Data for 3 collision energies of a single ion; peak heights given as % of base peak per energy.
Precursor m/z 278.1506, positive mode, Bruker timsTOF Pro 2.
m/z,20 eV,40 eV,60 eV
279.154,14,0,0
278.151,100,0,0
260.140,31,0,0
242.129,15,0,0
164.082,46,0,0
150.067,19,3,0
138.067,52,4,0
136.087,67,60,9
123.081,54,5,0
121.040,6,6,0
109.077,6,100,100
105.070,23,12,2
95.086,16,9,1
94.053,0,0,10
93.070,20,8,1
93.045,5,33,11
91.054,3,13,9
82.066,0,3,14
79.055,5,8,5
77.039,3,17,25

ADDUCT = [M+H]+
FRAGMENTS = 260.140 C14H18N3O2+, 242.129 C14H16N3O+, 164.082 C8H10N3O+, 150.067 C7H8N3O+, 138.067 C6H8N3O+, 136.087 C7H10N3+, 123.081 C8H11O+, 105.070 C8H9+
FORMULA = C14H19N3O3
SMILES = Cc1cc(C(=O)NC2CC(O)C23CCOCC3)ncn1
